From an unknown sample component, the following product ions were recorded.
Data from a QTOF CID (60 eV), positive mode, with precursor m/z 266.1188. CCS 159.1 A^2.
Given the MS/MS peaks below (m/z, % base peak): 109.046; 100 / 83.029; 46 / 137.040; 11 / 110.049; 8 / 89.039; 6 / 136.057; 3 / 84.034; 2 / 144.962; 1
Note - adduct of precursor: [M+H]+. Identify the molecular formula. C14H16FNO3. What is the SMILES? Cc1cc(C(=O)NC(C)(C(=O)O)C2CC2)ccc1F.
